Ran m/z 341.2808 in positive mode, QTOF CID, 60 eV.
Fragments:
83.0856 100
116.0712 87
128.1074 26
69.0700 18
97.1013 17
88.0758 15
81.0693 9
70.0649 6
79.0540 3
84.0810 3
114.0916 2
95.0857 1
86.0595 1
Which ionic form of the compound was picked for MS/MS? [M+H]+. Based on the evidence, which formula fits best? C19H36N2O3. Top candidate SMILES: CC1CCC(C(C)C)C(OCC(=O)NCC(C)N2CCOCC2)C1.
